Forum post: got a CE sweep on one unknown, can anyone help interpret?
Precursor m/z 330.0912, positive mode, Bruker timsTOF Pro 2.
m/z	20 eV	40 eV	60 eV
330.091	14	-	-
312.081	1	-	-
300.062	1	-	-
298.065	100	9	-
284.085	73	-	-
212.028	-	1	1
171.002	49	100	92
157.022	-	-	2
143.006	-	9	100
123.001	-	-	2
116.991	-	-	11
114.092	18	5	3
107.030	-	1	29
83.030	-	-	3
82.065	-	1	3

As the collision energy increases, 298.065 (C14H14ClFNO3+) gives way to 143.006 (C7H5ClF+) as the dominant ion.
- The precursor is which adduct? [M+H]+
- Peak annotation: 298.065 C14H14ClFNO3+, 284.085 C14H16ClFNO2+, 171.002 C8H5ClFO+, 143.006 C7H5ClF+, 114.092 C6H12NO+, 107.030 C7H4F+
- What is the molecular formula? C15H17ClFNO4
- Title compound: 1-(3-chloro-2-fluoro-4-methylbenzoyl)-2-(methoxymethyl)pyrrolidine-2-carboxylic acid
- What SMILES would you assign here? COCC1(C(=O)O)CCCN1C(=O)c1ccc(C)c(Cl)c1F
